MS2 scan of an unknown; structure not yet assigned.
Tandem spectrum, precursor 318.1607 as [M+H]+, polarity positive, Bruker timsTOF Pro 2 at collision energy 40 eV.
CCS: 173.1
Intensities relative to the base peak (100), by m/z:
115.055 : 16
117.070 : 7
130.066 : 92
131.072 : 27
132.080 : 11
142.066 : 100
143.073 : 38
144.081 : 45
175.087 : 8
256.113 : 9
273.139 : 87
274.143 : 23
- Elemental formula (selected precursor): C20H20N3O+
- Annotate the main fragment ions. 273.139 C19H17N2+; 142.066 C10H8N+; 130.066 C9H8N+
- Write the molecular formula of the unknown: C20H19N3O
- Structure, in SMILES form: NC(=O)C1c2ccccc2CCN1Cc1ccc2ccccc2n1
- Which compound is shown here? 2-[(quinolin-2-yl)methyl]-1,2,3,4-tetrahydroisoquinoline-1-carboxamide
